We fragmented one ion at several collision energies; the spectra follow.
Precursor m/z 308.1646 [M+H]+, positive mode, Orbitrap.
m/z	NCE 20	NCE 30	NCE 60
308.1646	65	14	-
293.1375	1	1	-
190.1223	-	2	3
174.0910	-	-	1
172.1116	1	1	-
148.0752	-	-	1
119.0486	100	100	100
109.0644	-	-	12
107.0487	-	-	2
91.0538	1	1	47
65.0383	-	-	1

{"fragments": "119.0486 C8H7O+; 109.0644 C7H9O+; 91.0538 C7H7+", "formula": "C20H21NO2", "name": "2,2,4-trimethyl-1,2-dihydro-6-quinolinyl 3-methylbenzoate", "smiles": "CC1=CC(C)(C)Nc2ccc(OC(=O)c3cccc(C)c3)cc21"}
